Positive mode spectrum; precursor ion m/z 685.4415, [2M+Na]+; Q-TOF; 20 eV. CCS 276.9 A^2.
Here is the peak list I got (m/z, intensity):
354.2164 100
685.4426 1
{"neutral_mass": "331.2260", "formula": "C19H29N3O2"}
